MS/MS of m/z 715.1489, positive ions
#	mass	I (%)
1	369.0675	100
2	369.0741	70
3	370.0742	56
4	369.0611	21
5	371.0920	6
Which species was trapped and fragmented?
[2M+Na]+
Best-fit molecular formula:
C17H15FN2O3S
Which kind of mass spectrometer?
Bruker timsTOF Pro 2
Which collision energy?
20 eV
CCS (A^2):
254.9
